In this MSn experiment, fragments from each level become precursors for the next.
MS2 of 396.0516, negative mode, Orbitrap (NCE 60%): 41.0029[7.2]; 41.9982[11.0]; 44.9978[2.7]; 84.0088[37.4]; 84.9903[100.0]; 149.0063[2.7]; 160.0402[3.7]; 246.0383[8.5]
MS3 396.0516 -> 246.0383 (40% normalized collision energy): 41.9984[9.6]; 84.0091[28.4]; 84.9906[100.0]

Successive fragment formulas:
C18H13F3NO4S- -(C2H5F3O4)-> C16H8NS-
1. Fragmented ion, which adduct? [M-H]-
2. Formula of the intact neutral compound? C18H14F3NO4S
3. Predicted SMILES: O=C(NCC(O)c1ccc(-c2cccs2)o1)c1ccc(OC(F)(F)F)cc1
